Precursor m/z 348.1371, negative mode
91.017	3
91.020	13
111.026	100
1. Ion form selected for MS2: [M+HCOO]-
2. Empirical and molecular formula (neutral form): C16H18FN3O2
3. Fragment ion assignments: 111.026 C6H4FO-; 91.017 C6H3O-
4. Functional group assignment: urea; benzene ring; pyridine; aryl fluoride
5. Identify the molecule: 1-[2-(3-fluorophenoxy)propyl]-3-[(pyridin-3-yl)methyl]urea
6. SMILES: CC(CNC(=O)NCc1cccnc1)Oc1cccc(F)c1
7. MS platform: Bruker timsTOF Pro 2
8. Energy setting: stepped 20/40/60 eV
9. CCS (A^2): 186.2
